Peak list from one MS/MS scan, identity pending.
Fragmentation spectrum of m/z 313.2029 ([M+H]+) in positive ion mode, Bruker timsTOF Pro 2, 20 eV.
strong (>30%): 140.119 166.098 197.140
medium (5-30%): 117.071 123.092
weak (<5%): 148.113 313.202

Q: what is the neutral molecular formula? C18H24N4O
Candidate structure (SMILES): Cc1cc(CC(C)NC(=O)N(C)C2CCc3ccccc32)n[nH]1
